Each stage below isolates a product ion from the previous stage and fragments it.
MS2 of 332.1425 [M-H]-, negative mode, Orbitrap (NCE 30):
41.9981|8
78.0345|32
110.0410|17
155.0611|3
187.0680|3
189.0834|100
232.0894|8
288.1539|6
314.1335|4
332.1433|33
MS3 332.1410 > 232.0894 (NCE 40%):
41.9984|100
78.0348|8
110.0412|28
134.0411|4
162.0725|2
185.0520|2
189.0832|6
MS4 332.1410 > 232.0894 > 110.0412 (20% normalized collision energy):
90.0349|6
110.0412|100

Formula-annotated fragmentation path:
C17H19FN3O3- -(C5H8O2)-> C12H11FN3O-
formula	C17H20FN3O3
smiles	n1cc(C(=O)NCC(C)CC(=O)O)c(CC)n1-c1ccc(F)cc1
